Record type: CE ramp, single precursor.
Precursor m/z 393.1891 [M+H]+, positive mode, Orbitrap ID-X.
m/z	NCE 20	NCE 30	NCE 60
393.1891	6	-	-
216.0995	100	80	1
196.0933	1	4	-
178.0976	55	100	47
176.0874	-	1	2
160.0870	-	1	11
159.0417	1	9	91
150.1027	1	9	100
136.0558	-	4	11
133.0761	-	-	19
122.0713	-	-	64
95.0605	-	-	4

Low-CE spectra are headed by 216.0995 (C11H13F3N+); high-CE spectra are headed by 150.1027 (C8H12N3+).
FRAGMENTS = 216.0995 C11H13F3N+, 178.0976 C9H12N3O+, 160.0870 C9H10N3+, 159.0417 C8H6F3+, 150.1027 C8H12N3+, 133.0761 C8H9N2+, 122.0713 C6H8N3+
FORMULA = C20H23F3N4O
SMILES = NCC1CCCn2ncc(C(=O)N(Cc3ccccc3C(F)(F)F)C3CC3)c21
